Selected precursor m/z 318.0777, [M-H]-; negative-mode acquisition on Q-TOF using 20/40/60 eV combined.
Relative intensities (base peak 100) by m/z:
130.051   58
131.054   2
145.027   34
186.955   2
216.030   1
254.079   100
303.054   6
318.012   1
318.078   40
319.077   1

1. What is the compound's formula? C14H16F3NO2S
2. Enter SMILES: CS(=O)C1(CNC(=O)c2cccc(C(F)(F)F)c2)CCC1
